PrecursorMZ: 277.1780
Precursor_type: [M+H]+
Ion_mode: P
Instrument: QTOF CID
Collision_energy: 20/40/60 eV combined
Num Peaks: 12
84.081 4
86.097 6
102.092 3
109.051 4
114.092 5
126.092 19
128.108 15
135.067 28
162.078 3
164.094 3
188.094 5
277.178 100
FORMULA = C13H20N6O
SMILES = CCN1CCOC(CNc2cc(C)nc3ncnn23)C1
